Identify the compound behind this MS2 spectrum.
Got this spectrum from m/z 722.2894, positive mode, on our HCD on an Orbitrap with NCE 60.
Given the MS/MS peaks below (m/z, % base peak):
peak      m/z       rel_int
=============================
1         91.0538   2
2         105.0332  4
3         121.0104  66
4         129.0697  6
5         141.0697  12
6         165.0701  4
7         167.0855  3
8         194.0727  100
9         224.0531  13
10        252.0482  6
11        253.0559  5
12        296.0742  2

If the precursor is [M+H]+, then M = 722.2894 - 1.0073 = 721.2821 Da.
Of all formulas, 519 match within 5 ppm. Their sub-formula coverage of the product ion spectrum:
C41H43N3O7S -0.1 ppm, 100%
C37H39F4N7O2S -0.1 ppm, 100%
C33H44F5N3O7S +0.2 ppm, 100%
C39H45F2N3O4S2 +0.2 ppm, 100%
Rather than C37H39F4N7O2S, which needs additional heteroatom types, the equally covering C41H43N3O7S is selected (-0.1 ppm, RDBE 22).
Taking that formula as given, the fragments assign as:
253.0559 C15H11NOS+, loss of C26H33N2O6
252.0482 C15H10NOS+, loss of C26H34N2O6
224.0531 C14H10NS+, loss of C27H34N2O7
194.0727 C14H10O+, loss of C27H34N3O6S
141.0697 C11H9+, loss of C30H35N3O7S
129.0697 C10H9+, loss of C31H35N3O7S
105.0332 C7H5O+, loss of C34H39N3O6S
Structural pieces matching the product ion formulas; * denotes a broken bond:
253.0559 *Sc1nc(-c2ccccc2)c(-c2ccccc2)o1
252.0482 *Sc1nc(-c2ccccc2)c(-c2ccccc2)o1
105.0332 *c1ccc(CO)cc1
What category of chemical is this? Azoles / Oxazoles
Compound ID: Tubacin; molecular formula C41H43N3O7S; SMILES O=C(CCCCCCC(=O)Nc1ccc(C2OC(CSc3nc(-c4ccccc4)c(-c4ccccc4)o3)CC(c3ccc(CO)cc3)O2)cc1)NO
